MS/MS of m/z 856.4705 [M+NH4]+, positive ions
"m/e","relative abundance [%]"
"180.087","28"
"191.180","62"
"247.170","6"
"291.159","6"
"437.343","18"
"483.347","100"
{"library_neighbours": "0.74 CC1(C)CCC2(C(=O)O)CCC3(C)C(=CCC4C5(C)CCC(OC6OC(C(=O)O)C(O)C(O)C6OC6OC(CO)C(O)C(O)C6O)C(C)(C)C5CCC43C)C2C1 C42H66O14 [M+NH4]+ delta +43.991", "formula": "C43H66O16", "fragments": "483.347 C31H47O4+, 437.343 C30H45O2+, 291.159 C17H23O4+, 247.170 C16H23O2+, 191.180 C14H23+", "class": "Terpene glycosides", "np_class": "Terpenoids; Triterpenoids", "smiles": "COC(=O)C1(C)CCC2(C(=O)OC3OC(CO)C(O)C(O)C3O)CCC3(C)C(=CCC4C5(C)CCC(OC6OC(C(=O)O)C(O)C(O)C6O)C(C)(C)C5CCC43C)C2C1", "reported_from": "Talinum fruticosum, Chenopodium quinoa", "instrument": "Orbitrap ID-X", "collision_energy": "NCE 15"}
